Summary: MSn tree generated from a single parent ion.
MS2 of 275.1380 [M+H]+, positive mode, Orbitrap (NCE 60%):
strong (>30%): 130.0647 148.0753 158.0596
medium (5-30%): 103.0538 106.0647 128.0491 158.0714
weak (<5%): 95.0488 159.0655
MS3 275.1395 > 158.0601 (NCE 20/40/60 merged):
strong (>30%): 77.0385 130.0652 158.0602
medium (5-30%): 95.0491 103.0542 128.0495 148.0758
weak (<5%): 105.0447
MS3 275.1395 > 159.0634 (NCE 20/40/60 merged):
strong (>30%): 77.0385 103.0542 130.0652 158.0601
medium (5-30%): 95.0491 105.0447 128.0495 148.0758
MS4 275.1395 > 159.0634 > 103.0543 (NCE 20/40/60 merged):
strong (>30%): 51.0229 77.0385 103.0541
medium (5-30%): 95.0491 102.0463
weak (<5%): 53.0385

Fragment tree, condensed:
C15H19N2O3+ -(C5H11NO2)-> C10H8NO+
Question: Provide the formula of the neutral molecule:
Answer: C15H18N2O3
Question: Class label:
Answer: Organic acids and derivatives > Carboxylic acids and derivatives
Question: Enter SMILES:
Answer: CC(C)C(NC(=O)c1ccc2ccn(C)c2c1)C(=O)O
